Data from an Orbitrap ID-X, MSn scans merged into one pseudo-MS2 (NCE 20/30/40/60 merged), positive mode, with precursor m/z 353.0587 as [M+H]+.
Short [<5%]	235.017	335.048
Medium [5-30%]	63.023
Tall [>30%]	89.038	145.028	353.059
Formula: C18H12N2O4S
Putative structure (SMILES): COC(=O)c1ccc2nc(NC(=O)c3cc4ccccc4o3)sc2c1
